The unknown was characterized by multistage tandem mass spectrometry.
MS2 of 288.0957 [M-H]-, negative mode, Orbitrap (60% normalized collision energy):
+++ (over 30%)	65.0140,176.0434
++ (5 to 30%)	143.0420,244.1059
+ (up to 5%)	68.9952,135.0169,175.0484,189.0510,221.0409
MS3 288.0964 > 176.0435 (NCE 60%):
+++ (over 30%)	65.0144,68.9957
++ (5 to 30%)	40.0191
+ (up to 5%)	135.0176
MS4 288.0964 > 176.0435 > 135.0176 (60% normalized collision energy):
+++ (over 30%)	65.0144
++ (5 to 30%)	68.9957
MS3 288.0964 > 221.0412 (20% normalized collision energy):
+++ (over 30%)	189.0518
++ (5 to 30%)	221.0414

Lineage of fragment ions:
C12H13F3N3O2- -(C6H8O2)-> C6H5F3N3- -(C2H3N)-> C4H2F3N2-
1. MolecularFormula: C12H14F3N3O2
2. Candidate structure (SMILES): O=C(O)C1CCCN(c2cc(C(F)(F)F)nc(C)n2)C1
